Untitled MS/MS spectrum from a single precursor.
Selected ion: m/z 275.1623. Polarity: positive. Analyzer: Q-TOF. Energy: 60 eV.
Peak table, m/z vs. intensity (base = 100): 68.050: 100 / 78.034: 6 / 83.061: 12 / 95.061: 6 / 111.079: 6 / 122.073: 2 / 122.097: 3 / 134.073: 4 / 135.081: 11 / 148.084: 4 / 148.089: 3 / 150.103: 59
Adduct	[M+H]+
Formula	C13H18N6O
Rdbe	8
Groups	aniline nitrogen
Name	3-cyclopropyl-N-{2-ethyl-5H,6H,7H,8H-[1,2,4]triazolo[1,5-a]pyridin-8-yl}-1,2,4-oxadiazol-5-amine
Smiles	CCc1nc2n(n1)CCCC2Nc1nc(C2CC2)no1
